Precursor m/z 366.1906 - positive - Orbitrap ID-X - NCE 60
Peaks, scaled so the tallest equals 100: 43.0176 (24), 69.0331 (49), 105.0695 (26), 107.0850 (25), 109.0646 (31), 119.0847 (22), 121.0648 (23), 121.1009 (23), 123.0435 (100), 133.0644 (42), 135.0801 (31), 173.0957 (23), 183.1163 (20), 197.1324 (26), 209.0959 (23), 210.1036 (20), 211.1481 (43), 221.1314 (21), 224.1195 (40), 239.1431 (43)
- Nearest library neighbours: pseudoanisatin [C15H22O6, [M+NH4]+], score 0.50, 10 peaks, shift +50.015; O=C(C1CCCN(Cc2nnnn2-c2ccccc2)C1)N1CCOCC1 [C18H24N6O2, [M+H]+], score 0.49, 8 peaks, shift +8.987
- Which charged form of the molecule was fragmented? [M+NH4]+
- Which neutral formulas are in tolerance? C19H24O6 (-1.5 ppm), C13H25N4O5P (+1.5 ppm), C10H26F2N6OS2 (-2.8 ppm), C17H24ClF3N2 (-3.6 ppm); 31 CHNOPSFCl formulas within 5 ppm
- Chemical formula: C19H24O6
- Identify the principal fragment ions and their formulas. 239.1431 C17H19O+, 211.1481 C16H19+, 133.0644 C9H9O+, 123.0435 C7H7O2+, 69.0331 C4H5O+
- what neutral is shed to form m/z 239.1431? C2H9NO5
- Groups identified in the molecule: lactone; ketone; alcohol
- Putative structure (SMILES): CC1=CC(=O)C(O)C2(C)C1CC(=O)C1(C)C3C(=O)OC(C3C)C(O)C12
- Name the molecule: Eurycomalactone
- Source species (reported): Eurycoma longifolia
